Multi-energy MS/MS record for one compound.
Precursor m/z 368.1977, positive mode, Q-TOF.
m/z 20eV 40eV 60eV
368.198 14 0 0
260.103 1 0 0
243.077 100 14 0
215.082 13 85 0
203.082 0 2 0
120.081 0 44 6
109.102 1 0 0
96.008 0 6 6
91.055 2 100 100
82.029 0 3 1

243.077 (C13H11N2O3+) is most intense at low collision energy but is overtaken by 91.055 (C7H7+) at high collision energy.
1. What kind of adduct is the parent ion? [M+H]+
2. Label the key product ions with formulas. 243.077 C13H11N2O3+, 215.082 C12H11N2O2+, 120.081 C8H10N+, 91.055 C7H7+
3. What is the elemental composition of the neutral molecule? C21H25N3O3
4. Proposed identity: 1-benzyl-3-[2-(2-cyclopropyl-3,3-dimethylazetidin-1-yl)-2-oxoethyl]-1,2,3,4-tetrahydropyrimidine-2,4-dione
5. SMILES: CC1(C)CN(C(=O)Cn2c(=O)ccn(Cc3ccccc3)c2=O)C1C1CC1
